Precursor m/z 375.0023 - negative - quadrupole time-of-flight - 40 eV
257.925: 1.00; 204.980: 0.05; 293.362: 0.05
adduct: [M-H]-
neutral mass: 376.0092
formula: C13H17BrN2O4S
rdbe: 6
groups: ester; amide; methoxy; thiophene; aryl bromide
smiles: COC(=O)CCCNC(=O)C(C)NC(=O)c1ccc(Br)s1
name: methyl 4-{2-[(5-bromothiophen-2-yl)formamido]propanamido}butanoate
